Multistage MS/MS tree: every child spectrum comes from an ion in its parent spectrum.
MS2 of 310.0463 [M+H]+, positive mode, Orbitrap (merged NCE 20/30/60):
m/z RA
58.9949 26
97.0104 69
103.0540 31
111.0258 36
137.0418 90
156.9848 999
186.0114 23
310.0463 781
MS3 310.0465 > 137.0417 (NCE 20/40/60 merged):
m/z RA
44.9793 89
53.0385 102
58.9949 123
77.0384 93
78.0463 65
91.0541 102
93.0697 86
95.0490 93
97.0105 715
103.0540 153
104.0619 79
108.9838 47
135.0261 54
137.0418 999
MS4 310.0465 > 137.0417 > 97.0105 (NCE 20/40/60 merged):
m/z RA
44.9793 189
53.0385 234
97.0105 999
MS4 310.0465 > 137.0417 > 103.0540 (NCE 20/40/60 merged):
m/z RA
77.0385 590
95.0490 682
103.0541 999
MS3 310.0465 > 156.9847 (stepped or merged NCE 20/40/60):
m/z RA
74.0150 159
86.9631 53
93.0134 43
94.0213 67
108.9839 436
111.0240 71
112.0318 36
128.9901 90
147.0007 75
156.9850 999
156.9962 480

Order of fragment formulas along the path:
C15H14ClFNOS+ -(C7H5ClFNO)-> C8H9S+ -(C3H4)-> C5H5S+
C15H14ClFNOS+ -(C7H5ClFNO)-> C8H9S+ -(H2S)-> C8H7+
C15H14ClFNOS+ -(C8H11NS)-> C7H3ClFO+
FORMULA	C15H13ClFNOS
SMILES	O=C(c1ccc(F)cc1Cl)N1CCC(c2cccs2)C1
